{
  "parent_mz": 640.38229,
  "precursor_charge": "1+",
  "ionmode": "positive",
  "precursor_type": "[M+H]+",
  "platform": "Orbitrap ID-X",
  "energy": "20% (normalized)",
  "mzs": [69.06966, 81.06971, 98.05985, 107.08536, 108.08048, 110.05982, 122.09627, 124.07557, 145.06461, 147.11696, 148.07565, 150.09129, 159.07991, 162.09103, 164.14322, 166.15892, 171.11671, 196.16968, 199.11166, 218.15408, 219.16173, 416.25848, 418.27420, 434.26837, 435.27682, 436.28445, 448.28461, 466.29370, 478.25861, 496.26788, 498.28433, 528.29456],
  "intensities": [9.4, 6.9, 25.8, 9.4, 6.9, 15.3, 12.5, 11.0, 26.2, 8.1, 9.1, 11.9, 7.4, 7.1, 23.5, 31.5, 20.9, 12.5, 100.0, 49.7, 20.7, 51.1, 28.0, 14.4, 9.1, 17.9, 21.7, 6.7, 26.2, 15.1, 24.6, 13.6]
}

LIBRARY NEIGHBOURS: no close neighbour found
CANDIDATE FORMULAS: C33H55ClFN5O2S (+0.2 ppm), C25H53N9O8S (+1.9 ppm), C37H53NO8 (-3.3 ppm); 155 CHNOPSFCl formulas within 5 ppm
FORMULA: C37H53NO8
FRAGMENTS: 478.25861 C29H36NO5+, 218.15408 C14H20NO+, 166.15892 C11H20N+
CLASS: Macrolides and analogues / Milbemycins
GROUPS: lactone, alcohol
NAME: Moxidectin
SMILES: CON=C1CC2(CC3CC(CC=C(C)CC(C)C=CC=C4COC5C(O)C(C)=CC(C(=O)O3)C45O)O2)OC(C(C)=CC(C)C)C1C
